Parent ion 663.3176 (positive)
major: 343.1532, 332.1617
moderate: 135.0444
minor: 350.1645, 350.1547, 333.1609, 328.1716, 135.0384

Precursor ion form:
[2M+Na]+
Calculate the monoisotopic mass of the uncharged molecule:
320.1637
Write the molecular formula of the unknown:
C19H20N4O
Assigned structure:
c1ccnc2c(CC(=O)N3CCCC(n4cccn4)C3)cccc12
Instrument:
Bruker timsTOF Pro 2
Which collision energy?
40 eV
Collision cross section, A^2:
240.2
